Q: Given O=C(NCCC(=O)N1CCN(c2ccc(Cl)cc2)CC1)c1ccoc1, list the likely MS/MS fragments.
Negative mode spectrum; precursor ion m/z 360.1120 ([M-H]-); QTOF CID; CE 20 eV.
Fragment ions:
# below 5%
360.113 [C18H19ClN3O3-]
# 5-30%
152.028 [C8H7ClN-]
# above 30% of base peak
110.025 [C5H4NO2-]; 249.082 [C13H14ClN2O-]
CCS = 188.1
